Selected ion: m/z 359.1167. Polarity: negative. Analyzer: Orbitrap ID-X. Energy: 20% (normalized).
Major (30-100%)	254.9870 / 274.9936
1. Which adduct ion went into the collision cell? [M+Cl]-
2. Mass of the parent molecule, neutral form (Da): 324.1474
3. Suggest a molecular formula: C19H20N2O3
4. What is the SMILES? COc1cc(CC(=O)Nc2cccc3c2CCNC3=O)ccc1C
5. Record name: 2-(3-methoxy-4-methylphenyl)-N-(1-oxo-1,2,3,4-tetrahydroisoquinolin-5-yl)acetamide
